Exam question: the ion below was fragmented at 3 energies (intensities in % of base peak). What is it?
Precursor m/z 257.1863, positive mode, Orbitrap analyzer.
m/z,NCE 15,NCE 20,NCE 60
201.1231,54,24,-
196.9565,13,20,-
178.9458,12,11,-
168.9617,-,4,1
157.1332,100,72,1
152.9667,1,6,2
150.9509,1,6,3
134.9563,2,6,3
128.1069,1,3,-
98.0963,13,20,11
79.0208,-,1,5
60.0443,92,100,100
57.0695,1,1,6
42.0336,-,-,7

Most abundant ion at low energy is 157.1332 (C8H17N2O+); at high energy it is 60.0443 (C2H6NO+).
Adduct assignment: [M+H]+. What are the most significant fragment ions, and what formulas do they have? 201.1231 C9H17N2O3+; 157.1332 C8H17N2O+; 98.0963 C6H12N+; 60.0443 C2H6NO+. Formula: C13H24N2O3. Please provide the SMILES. CC(C)(C)OC(=O)N1CCC2(CC1)CC(N)CO2.
